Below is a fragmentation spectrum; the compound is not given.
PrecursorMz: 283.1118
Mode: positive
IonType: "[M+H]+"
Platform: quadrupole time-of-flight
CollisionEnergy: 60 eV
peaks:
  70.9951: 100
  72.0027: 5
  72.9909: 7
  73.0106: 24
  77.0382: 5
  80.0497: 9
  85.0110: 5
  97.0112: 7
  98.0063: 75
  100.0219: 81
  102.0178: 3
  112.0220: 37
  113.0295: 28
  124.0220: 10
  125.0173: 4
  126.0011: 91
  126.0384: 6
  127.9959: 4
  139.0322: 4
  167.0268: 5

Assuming [M+H]+, subtracting the adduct gives 283.1118 - 1.0073 = 282.1045 Da for the neutral.
Against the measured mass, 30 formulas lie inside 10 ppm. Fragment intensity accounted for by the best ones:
C13H18N2O3S +2.5 ppm, 93%
C11H20F2N2S2 +3.3 ppm, 72%
C7H19N6O2PS +6.2 ppm, 94%
C11H15FN6S -6.3 ppm, 76%
Coverage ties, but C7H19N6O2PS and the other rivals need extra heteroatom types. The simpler C13H18N2O3S is right (+2.5 ppm; RDBE 6).
So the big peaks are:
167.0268 C7H7N2OS+, loss of C6H12O2
139.0322 C6H7N2S+, loss of C7H12O3
126.0011 C5H4NOS+, loss of C8H15NO2
125.0173 C5H5N2S+, loss of C8H14O3
100.0219 C4H6NS+, loss of C9H13NO3
98.0063 C4H4NS+, loss of C9H15NO3
80.0497 C5H6N+, loss of C8H13NO3S
77.0382 C6H5+, loss of C7H14N2O3S
Fragment-to-structure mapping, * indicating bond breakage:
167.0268 *C(C)N(*)C(=O)c1scnc1C
126.0011 *C(=O)c1scnc1C
100.0219 *c1scnc1C
98.0063 *c1scnc1C
Our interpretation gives methyl 2-[N-cyclobutyl-1-(4-methyl-1,3-thiazol-5-yl)formamido]propanoate (C13H18N2O3S): COC(=O)C(C)N(C(=O)c1scnc1C)C1CCC1
